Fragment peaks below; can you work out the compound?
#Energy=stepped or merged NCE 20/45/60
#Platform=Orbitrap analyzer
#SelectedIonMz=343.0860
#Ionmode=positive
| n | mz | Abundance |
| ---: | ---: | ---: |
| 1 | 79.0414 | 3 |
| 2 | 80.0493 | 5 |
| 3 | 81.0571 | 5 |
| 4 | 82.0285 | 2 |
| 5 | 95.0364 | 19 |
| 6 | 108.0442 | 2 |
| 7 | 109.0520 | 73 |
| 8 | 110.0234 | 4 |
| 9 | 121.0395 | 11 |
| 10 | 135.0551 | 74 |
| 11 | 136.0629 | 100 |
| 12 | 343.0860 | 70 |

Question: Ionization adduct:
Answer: [M+H]+
Question: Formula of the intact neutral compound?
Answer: C16H14N4O3S
Question: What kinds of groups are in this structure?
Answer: sulfonamide, benzene ring, pyridine, pyrazole
Question: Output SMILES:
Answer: O=S(=O)(c1cnn(-c2ccccc2)c1)N1CCOc2ccncc21
